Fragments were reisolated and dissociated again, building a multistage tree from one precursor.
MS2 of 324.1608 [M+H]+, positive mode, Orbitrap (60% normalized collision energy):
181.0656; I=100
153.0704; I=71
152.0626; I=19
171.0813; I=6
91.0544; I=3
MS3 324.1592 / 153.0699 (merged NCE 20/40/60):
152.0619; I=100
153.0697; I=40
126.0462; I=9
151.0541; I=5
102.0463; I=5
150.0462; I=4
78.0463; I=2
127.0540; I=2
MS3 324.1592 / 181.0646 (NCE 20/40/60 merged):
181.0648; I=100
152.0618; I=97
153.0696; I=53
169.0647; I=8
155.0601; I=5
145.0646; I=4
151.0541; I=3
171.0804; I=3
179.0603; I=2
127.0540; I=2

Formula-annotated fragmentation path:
C20H22NO3+, minus C8H13NO3 gives C12H9+
C20H22NO3+, minus C7H13NO2 gives C13H9O+
1. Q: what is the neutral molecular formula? C20H21NO3
2. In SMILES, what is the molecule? COC(=O)C1CCCN(C(=O)c2ccc(-c3ccccc3)cc2)C1
